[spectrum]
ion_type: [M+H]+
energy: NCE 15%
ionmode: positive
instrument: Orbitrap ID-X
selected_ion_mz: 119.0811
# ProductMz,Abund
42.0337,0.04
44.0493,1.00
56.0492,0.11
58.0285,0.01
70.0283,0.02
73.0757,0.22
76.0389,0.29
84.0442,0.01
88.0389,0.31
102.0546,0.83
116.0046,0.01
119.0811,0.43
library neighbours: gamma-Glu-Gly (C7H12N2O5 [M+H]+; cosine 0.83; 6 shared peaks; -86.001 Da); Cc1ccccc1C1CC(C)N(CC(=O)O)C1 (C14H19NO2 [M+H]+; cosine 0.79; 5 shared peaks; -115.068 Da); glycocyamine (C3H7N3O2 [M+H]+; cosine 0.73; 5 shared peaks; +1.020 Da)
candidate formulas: C4H10N2O2 (-3.4 ppm)
formula: C4H10N2O2
class: Organic acids and derivatives > Carboxylic acids and derivatives
groups: carboxylic acid; primary amine; secondary amine
smiles: CNCC(N)C(=O)O
name: alpha-Amino-beta-methylaminopropionic acid
main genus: Cycas
